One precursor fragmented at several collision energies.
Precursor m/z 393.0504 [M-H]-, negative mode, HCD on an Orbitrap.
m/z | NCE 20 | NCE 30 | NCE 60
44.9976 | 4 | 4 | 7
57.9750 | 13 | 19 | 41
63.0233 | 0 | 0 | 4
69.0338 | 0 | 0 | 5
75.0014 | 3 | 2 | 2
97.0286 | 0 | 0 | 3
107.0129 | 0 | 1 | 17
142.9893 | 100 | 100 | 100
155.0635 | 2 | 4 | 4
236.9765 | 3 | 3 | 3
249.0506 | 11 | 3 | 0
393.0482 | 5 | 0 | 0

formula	C18H19ClN2O2S2
smiles	CC1(C)CC2(CC(c3cccs3)c3cc(Cl)c(O)cc3O2)NC(=S)N1
